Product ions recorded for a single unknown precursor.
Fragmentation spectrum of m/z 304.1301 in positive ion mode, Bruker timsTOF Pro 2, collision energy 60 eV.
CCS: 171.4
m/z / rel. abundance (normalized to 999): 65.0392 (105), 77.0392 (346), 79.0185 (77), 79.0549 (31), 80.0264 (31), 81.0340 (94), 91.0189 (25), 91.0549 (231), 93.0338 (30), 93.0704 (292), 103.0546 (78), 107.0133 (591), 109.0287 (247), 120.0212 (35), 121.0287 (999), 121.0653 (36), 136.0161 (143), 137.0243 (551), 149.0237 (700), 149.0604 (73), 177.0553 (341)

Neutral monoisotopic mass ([M+H]+): 304.1301 - 1.0073 = 303.1228 Da
Exam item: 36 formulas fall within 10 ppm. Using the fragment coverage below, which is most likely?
C15H17N3O4 +3.0 ppm, 100%
C10H18ClN7O2 +5.8 ppm, 100%
C9H18N7O3P +6.4 ppm, 100%
Coverage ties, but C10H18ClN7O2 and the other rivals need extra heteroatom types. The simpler C15H17N3O4 is right (+3.0 ppm; RDBE 9).
Going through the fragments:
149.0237 C8H5O3+, loss of C7H13N3O
137.0243 C7H5O3+, loss of C8H13N3O
121.0287 C7H5O2+, loss of C8H13N3O2
107.0133 C6H3O2+, loss of C9H15N3O2
77.0392 C6H5+, loss of C9H13N3O4; phenyl
Note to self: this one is Cc1nc(CN(C)C(=O)c2ccc3c(c2)OCCCO3)no1, C15H17N3O4.
